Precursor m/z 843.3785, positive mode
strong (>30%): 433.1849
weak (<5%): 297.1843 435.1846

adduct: [2M+Na]+
formula: C22H26N4O4
smiles: C(N)(=O)COc1ccccc1C(=O)N1CC2CCCC2(c2nc(CC3CC3)no2)C1
instrument: Bruker timsTOF Pro 2
collision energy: 40 eV
ccs: 286.4
